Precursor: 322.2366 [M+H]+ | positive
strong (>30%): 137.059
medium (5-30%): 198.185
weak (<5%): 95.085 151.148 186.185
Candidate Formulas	C13H32N5O2P (-0.1 ppm), C12H28FN7O2 (+1.5 ppm), C19H31NO3 (-3.3 ppm), C17H30F3NO (+4.3 ppm); 6 CHNOPSFCl formulas within 5 ppm
Formula	C19H31NO3
Precursor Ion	C19H32NO3+
Fragments	198.185 C12H24NO+, 137.059 C8H9O2+
Smiles	COc1cc(CNC(=O)CCCCCCCC(C)C)ccc1O
Name	homodihydrocapsaicin
Reported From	Capsicum annuum
Instrument	Orbitrap ID-X
Collision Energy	NCE 20%
